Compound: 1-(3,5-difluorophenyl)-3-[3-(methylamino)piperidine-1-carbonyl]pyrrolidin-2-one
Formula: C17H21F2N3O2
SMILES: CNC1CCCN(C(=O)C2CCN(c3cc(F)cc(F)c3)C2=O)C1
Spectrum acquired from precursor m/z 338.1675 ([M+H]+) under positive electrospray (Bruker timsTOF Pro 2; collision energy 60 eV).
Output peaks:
84.0814 100
113.0201 9
140.0312 36
148.0565 7
153.0397 23
168.0629 27
196.0574 16
224.0530 57
